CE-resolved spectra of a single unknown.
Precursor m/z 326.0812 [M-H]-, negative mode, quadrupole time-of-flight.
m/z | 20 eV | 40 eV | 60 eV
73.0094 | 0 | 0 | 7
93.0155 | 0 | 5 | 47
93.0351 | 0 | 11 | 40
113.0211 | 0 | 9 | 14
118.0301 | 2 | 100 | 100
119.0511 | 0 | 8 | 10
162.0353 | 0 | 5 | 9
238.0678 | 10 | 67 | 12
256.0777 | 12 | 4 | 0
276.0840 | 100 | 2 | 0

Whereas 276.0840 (C15H12F2NO2-) is the most intense fragment under gentle conditions, 118.0301 (C7H4NO-) prevails under harsh ones.
Major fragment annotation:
276.0840 C15H12F2NO2-; 256.0777 C15H11FNO2-; 238.0678 C15H9FNO-; 118.0301 C7H4NO-; 113.0211 C6H3F2-; 93.0351 C6H5O-
Which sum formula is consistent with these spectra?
C16H13F4NO2
What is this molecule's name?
2-(difluoromethoxy)-N-[(1R)-1-(2,4-difluorophenyl)ethyl]benzamide
What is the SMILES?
CC(NC(=O)c1ccccc1OC(F)F)c1ccc(F)cc1F
